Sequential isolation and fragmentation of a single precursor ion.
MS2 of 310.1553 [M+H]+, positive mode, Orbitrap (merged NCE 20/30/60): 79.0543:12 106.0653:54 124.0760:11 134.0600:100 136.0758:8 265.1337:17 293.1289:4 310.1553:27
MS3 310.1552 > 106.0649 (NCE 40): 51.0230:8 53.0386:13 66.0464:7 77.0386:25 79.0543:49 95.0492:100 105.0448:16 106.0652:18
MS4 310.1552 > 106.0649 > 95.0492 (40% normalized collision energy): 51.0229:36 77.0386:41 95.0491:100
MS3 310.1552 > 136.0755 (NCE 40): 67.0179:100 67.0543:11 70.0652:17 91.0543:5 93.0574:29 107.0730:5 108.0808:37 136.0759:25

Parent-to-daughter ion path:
C18H20N3O2+ -(C11H12N2O2)-> C7H8N+
C18H20N3O2+ -(C10H10N2O)-> C8H10NO+
Q: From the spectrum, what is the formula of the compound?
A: C18H19N3O2
Q: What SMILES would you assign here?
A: Cc1ccc(C(=O)N2Cc3ccccc3CC2C(N)=O)c(C)n1
